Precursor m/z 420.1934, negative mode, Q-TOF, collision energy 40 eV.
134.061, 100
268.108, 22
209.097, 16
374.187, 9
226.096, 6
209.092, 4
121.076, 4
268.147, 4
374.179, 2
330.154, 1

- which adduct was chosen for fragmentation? [M+HCOO]-
- Possible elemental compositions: C23H25N3O2 (+1.4 ppm), C15H26F5N3O2 (+1.8 ppm), C18H25F4N3O (+4.9 ppm); 61 CHNOPSFCl formulas within 10 ppm
- Which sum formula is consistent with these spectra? C23H25N3O2
- Major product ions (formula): 268.108 C15H14N3O2-, 209.097 C15H13O-, 134.061 C8H8NO-
- Canonical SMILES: CC(NC(=O)C1CC1c1cnn(C)c1)c1cccc(OCc2ccccc2)c1
